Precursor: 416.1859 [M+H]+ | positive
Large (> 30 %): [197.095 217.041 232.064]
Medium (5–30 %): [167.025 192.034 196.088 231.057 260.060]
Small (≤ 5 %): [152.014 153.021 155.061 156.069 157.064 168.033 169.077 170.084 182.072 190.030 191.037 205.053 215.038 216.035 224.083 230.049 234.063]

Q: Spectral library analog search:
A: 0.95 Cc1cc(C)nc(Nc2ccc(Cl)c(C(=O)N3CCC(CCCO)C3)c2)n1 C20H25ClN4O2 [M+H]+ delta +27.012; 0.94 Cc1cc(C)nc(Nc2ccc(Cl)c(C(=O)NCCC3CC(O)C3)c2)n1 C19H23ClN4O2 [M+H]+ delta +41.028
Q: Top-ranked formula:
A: C21H26ClN5O2
Q: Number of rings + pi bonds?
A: 11
Q: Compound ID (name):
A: 2-(1-{2-chloro-5-[(4,6-dimethylpyrimidin-2-yl)amino]benzoyl}piperidin-4-yl)-N-methylacetamide
Q: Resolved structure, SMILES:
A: CNC(=O)CC1CCN(C(=O)c2cc(Nc3nc(C)cc(C)n3)ccc2Cl)CC1
Q: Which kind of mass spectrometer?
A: Bruker timsTOF Pro 2
Q: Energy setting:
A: 60 eV
Q: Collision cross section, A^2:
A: 196.2
